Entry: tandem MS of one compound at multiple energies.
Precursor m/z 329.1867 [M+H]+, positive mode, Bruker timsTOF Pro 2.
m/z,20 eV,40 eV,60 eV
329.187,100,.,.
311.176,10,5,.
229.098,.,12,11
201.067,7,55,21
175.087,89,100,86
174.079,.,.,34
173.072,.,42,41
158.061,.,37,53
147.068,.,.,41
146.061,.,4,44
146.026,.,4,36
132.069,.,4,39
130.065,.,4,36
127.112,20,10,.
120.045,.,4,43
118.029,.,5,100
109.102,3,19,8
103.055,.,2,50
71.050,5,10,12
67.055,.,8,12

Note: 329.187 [C19H25N2O3+] is the top peak at low CE, replaced by 118.029 [C7H4NO+] once the energy is high.
fragments: 229.098 C13H13N2O2+, 201.067 C11H9N2O2+, 175.087 C10H11N2O+, 174.079 C10H10N2O+, 173.072 C10H9N2O+, 158.061 C10H8NO+, 147.068 C9H9NO+, 146.061 C9H8NO+
formula: C19H24N2O3
smiles: c1(NC(=O)C2CCCOC2C(C)C)cccc(-c2ncc(C)o2)c1
name: rac-(2R,3R)-N-[3-(5-methyl-1,3-oxazol-2-yl)phenyl]-2-(propan-2-yl)oxane-3-carboxamide
